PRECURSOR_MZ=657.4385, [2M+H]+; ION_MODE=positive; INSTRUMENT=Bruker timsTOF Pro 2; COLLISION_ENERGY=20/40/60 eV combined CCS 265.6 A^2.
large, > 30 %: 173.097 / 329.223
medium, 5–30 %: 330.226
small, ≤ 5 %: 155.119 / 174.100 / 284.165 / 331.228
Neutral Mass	328.2151
Formula	C20H28N2O2
Smiles	CN(C)C(=O)C1CCN(C(=O)c2cccc(C3CCCC3)c2)CC1
